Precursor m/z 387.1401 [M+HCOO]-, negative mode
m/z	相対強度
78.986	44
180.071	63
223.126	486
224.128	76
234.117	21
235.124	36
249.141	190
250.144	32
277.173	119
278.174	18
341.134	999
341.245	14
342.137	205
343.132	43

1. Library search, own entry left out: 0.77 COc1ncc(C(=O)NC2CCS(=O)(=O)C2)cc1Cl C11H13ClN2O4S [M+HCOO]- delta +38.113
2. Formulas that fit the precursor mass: C16H23FN2O3S (+1.6 ppm), C16H26ClF3S (+6.8 ppm), C20H23O3P (+10.0 ppm); 64 CHNOPSFCl formulas within 10 ppm
3. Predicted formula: C16H23FN2O3S
4. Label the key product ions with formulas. 341.134 C16H22FN2O3S-; 277.173 C16H22FN2O-; 249.141 C14H18FN2O-; 223.126 C12H16FN2O-; 78.986 CH3O2S-
5. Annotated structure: CC(C)C(NC(=O)CN1CCS(=O)(=O)CC1)c1ccc(F)cc1
6. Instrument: Bruker timsTOF Pro 2
7. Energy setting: stepped 20/40/60 eV
8. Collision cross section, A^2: 187.7
